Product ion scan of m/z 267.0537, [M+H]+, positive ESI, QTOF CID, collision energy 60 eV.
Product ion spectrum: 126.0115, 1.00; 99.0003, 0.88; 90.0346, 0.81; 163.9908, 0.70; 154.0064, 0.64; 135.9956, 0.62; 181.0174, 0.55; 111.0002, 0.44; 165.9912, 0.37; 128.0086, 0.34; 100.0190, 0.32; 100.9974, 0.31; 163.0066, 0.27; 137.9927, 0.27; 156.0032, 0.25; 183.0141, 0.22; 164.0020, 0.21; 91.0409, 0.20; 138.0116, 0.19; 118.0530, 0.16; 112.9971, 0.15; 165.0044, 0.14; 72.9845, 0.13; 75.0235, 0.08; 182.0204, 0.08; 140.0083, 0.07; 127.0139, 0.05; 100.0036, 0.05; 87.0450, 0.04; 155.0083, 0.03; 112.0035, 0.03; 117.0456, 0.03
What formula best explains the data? C12H11ClN2O3
What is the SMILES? COC(=O)CCn1cnc2cc(Cl)ccc2c1=O
Give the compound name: methyl 3-(7-chloro-4-oxo-3,4-dihydroquinazolin-3-yl)propanoate
